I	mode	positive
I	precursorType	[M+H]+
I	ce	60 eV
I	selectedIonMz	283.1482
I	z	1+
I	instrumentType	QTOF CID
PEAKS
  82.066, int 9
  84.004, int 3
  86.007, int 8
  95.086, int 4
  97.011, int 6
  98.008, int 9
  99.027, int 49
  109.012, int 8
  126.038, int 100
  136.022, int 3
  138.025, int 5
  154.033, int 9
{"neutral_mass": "282.1402", "precursor_ion": "C14H23N2O2S+", "fragments": "154.033 C7H8NOS+, 126.038 C6H8NS+, 109.012 C6H5S+, 86.007 C3H4NS+, 82.066 C5H8N+", "formula": "C14H22N2O2S", "rdbe": "5", "groups": "amide; alcohol; thiazole", "smiles": "CC(C)c1scnc1C(=O)NC(CO)C1CCCC1"}
